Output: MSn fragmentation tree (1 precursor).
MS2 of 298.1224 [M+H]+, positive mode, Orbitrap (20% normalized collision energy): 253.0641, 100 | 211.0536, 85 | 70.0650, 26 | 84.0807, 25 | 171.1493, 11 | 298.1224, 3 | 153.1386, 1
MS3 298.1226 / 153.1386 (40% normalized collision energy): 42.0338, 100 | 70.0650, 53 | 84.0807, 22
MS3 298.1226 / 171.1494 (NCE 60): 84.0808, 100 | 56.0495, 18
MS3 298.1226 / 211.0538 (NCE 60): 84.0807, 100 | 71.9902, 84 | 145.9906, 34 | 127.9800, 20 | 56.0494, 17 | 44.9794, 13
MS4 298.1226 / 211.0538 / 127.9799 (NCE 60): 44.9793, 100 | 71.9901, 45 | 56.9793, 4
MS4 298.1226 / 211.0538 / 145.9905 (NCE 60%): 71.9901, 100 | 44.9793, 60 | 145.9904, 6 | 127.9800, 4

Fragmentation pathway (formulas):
C13H20N3O3S+, minus C4H3NO3S gives C9H17N2+
C13H20N3O3S+, minus C4HNO2S gives C9H19N2O+
C13H20N3O3S+, minus C4H9NO gives C9H11N2O2S+, minus C5H9N gives C4H2NO2S+
Formula	C13H19N3O3S
Smiles	CCNC(=O)CC1CCCCN1C(=O)c1csc(=O)[nH]1
